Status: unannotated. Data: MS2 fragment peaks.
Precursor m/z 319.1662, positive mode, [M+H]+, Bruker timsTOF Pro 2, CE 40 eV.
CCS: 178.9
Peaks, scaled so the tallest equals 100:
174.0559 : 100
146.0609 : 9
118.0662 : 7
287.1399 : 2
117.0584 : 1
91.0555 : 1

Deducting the [M+H]+ adduct from the precursor gives 319.1662 - 1.0073 = 318.1589 Da.
Neutral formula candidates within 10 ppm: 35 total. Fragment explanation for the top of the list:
C8H24FN6O4P +2.7 ppm, 95%
C17H22N2O4 +3.0 ppm, 100%
C15H19FN6O -4.8 ppm, 100%
Rather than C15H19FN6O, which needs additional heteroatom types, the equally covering C17H22N2O4 is selected (+3.0 ppm, RDBE 8).
Subformula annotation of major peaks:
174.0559 C10H8NO2+, loss of C7H15NO2
146.0609 C9H8NO+, loss of C8H15NO3
118.0662 C8H8N+, loss of C9H15NO4
For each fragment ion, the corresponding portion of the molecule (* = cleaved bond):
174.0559 *C(=O)c1ccc2c(c1)CCC(=O)N2
146.0609 *c1ccc2c(c1)CCC(=O)N2
Spectrum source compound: COCC1CC(OC)CN1C(=O)c1ccc2c(c1)CCC(=O)N2, C17H22N2O4.
